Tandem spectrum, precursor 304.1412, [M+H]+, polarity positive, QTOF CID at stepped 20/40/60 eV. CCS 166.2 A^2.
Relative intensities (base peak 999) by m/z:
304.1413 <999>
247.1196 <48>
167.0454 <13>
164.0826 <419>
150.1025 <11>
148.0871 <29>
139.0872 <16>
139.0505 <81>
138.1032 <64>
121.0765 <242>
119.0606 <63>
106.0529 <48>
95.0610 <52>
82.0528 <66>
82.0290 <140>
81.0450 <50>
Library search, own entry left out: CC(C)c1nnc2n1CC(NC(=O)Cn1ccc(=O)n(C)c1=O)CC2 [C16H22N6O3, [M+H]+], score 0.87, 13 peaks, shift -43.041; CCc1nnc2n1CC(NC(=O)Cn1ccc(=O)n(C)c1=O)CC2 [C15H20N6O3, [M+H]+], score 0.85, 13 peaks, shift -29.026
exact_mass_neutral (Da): 303.1331
Formula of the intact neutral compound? C14H17N5O3
Notes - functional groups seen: amide, imidazole, pyrimidine
Candidate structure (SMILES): Cn1c(=O)ccn(CC(=O)NC2CCc3nccn3C2)c1=O
